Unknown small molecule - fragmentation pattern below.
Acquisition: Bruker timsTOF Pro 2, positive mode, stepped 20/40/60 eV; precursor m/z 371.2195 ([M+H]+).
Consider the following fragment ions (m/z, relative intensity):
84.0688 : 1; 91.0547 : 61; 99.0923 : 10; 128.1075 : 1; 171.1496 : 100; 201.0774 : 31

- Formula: C19H26N6O2
- Structural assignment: O=C(Nc1cn(Cc2ccccc2)nn1)N1CCN(CC2CCOC2)CC1
